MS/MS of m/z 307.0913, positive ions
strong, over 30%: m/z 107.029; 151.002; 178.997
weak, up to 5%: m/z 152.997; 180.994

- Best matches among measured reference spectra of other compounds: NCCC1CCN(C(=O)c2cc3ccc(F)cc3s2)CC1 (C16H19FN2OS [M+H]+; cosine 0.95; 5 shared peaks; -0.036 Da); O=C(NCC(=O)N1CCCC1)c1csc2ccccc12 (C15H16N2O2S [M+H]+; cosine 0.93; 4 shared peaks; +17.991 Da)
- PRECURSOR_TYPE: [M+H]+
- Formula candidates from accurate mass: C15H15FN2O2S (+0.6 ppm), C13H17F2O4P (+2.5 ppm), C12H19ClF4S (+2.7 ppm), C10H10F4N6O (-3.9 ppm), C9H18Cl2F2N4O (+4.7 ppm); 64 CHNOPSFCl formulas within 10 ppm
- Molecular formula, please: C15H15FN2O2S
- Which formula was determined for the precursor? C15H16FN2O2S+
- Annotated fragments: 178.997 C9H4FOS+, 151.002 C8H4FS+
- Which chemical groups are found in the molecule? amide; benzene ring; piperidine; thiophene; aryl fluoride
- SMILES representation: NC(=O)C1CCN(C(=O)c2cc3c(F)cccc3s2)CC1
- Which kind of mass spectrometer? Bruker timsTOF Pro 2
- Energy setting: 60 eV
- Collision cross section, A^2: 168.1
